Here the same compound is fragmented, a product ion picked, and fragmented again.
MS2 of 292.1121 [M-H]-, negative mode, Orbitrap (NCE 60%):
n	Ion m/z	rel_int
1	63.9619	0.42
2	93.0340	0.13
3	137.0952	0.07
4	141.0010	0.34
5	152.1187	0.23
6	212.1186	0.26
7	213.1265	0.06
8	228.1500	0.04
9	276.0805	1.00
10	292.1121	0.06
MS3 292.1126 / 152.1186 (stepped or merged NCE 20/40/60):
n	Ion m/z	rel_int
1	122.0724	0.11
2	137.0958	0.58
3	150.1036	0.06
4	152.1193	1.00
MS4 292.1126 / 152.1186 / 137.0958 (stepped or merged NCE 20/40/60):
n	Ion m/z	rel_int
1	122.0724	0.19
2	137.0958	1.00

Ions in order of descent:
C14H18N3O2S-, minus C6H4O2S gives C8H14N3-, minus CH3 gives C7H11N3-
Question: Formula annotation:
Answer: C14H19N3O2S
Question: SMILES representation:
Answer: Cn1nc(C(C)(C)C)cc1NS(=O)(=O)c1ccccc1
